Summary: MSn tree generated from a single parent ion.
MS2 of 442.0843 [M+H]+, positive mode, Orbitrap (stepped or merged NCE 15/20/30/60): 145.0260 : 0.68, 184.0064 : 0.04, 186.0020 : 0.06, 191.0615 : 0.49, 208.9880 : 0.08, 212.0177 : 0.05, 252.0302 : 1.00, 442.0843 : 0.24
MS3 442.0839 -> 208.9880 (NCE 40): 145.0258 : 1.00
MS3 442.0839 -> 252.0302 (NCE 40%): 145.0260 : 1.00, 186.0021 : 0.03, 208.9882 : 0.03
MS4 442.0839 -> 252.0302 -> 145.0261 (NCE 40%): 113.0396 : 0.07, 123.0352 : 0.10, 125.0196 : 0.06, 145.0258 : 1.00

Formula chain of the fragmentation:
C19H16F4N3O3S+ -(C12H12FN3O)-> C7H4F3O2S+
C19H16F4N3O3S+ -(C10H7FN2O)-> C9H9F3NO2S+ -(C2H5NO2S)-> C7H4F3+
{"formula": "C19H15F4N3O3S", "smiles": "O=S(=O)(NCCOc1ccc(-c2ccc(F)cc2)nn1)c1ccccc1C(F)(F)F"}
